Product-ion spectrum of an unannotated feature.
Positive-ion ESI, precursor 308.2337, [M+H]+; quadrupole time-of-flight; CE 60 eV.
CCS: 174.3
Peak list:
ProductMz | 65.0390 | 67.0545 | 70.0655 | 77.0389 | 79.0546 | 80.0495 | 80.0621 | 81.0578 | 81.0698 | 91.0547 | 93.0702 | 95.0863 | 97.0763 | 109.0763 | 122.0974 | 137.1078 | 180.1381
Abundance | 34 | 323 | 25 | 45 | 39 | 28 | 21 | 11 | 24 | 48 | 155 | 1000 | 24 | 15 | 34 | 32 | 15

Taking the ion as [M+H]+, the neutral mass is 308.2337 - 1.0073 = 307.2264 Da.
Of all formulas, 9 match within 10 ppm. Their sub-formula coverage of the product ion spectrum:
C10H29N9S -0.8 ppm, 76%
C17H29N3O2 +1.5 ppm, 100%
C10H26FN9O +6.5 ppm, 79%
Selected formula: C17H29N3O2 (error +1.5 ppm, RDBE 5).
Top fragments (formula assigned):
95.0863 C7H11+, loss of C10H19N3O2
93.0702 C7H9+, loss of C10H21N3O2
91.0547 C7H7+, loss of C10H23N3O2
77.0389 C6H5+, loss of C11H25N3O2
67.0545 C5H7+, loss of C12H23N3O2
Hit: N-[1-(3,5-dimethyl-1H-pyrazol-1-yl)propan-2-yl]-1-(2-methoxyethyl)cyclopentane-1-carboxamide, C17H29N3O2, COCCC1(C(=O)NC(C)Cn2nc(C)cc2C)CCCC1
